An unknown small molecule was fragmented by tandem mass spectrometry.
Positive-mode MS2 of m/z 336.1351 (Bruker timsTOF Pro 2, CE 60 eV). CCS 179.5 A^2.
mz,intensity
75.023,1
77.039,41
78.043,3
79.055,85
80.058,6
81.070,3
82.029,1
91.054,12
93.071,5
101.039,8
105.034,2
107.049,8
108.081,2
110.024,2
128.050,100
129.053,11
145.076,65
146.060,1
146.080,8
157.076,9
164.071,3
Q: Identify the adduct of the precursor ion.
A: [M+H]+
Q: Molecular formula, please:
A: C19H17N3O3
Q: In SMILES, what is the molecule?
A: O=C(CN1C(=O)C2CC=CCC2C1=O)Nc1ccc2ccccc2n1
